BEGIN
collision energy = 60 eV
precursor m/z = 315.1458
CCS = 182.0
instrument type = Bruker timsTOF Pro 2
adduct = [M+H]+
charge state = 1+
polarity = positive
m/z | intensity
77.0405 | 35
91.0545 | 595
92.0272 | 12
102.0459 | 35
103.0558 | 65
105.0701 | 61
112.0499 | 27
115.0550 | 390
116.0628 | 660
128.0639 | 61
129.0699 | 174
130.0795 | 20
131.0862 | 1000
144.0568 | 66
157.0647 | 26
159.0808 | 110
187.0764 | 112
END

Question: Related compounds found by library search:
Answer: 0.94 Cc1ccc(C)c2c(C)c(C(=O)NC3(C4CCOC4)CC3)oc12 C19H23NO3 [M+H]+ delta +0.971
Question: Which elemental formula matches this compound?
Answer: C16H18N4O3
Question: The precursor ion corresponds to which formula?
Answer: C16H19N4O3+
Question: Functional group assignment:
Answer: amide, benzene ring, furan
Question: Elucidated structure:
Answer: Cc1ccc(C)c2c(C)c(C(=O)NCCc3n[nH]c(=O)[nH]3)oc12
Question: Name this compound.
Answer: 3,4,7-trimethyl-N-[2-(5-oxo-4,5-dihydro-1H-1,2,4-triazol-3-yl)ethyl]-1-benzofuran-2-carboxamide
